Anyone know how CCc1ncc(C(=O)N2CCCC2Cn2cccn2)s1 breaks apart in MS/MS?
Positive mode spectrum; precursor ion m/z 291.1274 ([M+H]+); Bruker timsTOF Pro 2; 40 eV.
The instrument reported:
m/z (Th)|abundance
112.0221|95
126.0379|3
140.0171|100
153.0482|2
223.0908|83
